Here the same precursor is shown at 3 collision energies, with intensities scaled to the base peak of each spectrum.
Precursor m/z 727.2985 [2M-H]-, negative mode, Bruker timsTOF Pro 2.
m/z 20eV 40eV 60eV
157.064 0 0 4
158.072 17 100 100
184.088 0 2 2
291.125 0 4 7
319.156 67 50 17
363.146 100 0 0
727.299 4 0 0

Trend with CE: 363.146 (C20H19N4O3-) dominant early, 158.072 (C9H8N3-) dominant late.
1. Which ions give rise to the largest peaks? 363.146 C20H19N4O3-, 319.156 C19H19N4O-, 158.072 C9H8N3-
2. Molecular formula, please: C20H20N4O3
3. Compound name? 2-(3-methoxyphenyl)-2-{3-phenyl-5H,6H,7H,8H-[1,2,4]triazolo[4,3-a]pyrazin-7-yl}acetic acid
4. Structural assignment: COc1cccc(C(C(=O)O)N2CCn3c(nnc3-c3ccccc3)C2)c1
